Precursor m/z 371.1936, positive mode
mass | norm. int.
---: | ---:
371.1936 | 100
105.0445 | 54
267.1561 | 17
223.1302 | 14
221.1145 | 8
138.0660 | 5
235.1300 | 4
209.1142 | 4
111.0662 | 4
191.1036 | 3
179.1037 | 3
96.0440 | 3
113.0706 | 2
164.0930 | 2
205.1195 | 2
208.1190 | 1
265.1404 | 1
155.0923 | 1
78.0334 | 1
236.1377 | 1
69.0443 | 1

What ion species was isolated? [M+H]+
Which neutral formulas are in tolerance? C17H22N8O2 (-0.7 ppm), C22H27FN2S (-4.3 ppm), C16H26F4N2O3 (-4.4 ppm); 31 CHNOPSFCl formulas within 5 ppm
Elemental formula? C17H22N8O2
Report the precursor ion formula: C17H23N8O2+
What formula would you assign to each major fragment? 267.1561 C11H19N6O2+; 223.1302 C9H15N6O+; 105.0445 C6H5N2+
How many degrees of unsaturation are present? 11
Chemical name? 2,4-di(morpholin-4-yl)-6-((2E)-2-(pyridin-2-ylmethylidene)hydrazinyl)-1,3,5-triazine
Assigned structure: C(=NNc1nc(N2CCOCC2)nc(N2CCOCC2)n1)c1ccccn1
MS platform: Orbitrap ID-X
Energy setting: stepped or merged NCE 20/45/60
